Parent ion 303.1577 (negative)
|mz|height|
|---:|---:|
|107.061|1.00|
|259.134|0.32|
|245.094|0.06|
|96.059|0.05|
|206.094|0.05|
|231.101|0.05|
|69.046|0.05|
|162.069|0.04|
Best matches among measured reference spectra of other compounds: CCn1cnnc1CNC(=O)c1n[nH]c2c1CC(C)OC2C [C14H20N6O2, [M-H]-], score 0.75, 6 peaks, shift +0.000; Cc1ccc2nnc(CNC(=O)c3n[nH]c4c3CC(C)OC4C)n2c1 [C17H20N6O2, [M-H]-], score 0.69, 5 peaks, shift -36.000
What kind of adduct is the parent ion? [M-H]-
Calc. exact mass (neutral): 304.1648
What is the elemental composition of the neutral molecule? C14H20N6O2
Anyone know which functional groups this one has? amide, pyrazole
Tentative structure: CCn1ncnc1CNC(=O)c1n[nH]c2c1CC(C)OC2C
MS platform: Bruker timsTOF Pro 2
CE: 40 eV
CCS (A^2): 185.4
